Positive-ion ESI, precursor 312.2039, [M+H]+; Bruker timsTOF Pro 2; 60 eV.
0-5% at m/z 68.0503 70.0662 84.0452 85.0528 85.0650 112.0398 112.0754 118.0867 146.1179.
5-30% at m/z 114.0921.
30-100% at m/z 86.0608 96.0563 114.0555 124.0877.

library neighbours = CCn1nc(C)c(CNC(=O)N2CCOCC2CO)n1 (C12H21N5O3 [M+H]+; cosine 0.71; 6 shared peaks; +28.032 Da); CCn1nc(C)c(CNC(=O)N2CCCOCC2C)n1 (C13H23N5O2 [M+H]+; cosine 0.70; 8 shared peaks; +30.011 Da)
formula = C14H25N5O3
fragments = 124.0877 C6H10N3+, 114.0921 C6H12NO+, 114.0555 C5H8NO2+, 96.0563 C4H6N3+, 86.0608 C4H8NO+
smiles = CCn1nc(C)c(CNC(=O)N2CCOCC2CCOC)n1
